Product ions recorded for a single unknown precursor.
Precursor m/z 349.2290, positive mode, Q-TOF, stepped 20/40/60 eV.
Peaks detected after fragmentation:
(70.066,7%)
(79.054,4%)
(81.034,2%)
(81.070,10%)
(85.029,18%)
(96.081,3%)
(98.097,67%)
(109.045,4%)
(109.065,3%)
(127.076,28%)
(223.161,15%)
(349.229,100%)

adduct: [M+H]+
precursor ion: C20H30FN2O2+
diagnostic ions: 109.045 = fluorobenzyl
formula: C20H29FN2O2
smiles: CN1CCC(N(Cc2ccccc2F)C(=O)CCC2CCCO2)CC1
